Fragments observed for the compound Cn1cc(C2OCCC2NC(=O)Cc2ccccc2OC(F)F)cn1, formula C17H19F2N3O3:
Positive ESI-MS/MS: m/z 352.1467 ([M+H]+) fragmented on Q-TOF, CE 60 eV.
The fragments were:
Peak m/z	157.0470	150.1033	138.1032	133.0767	123.0921	121.0769	118.0536	109.0768	109.0457	107.0624	107.0500	95.0612	94.0657	92.0506	83.0302	80.0503
Rel. Int.	57	56	58	71	60	61	40	78	999	55	69	187	44	53	122	54
label	C8H7F2O+	-	-	-	C7H11N2+	-	-	-	-	-	-	-	-	-	-	-
CCS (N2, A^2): 179.3
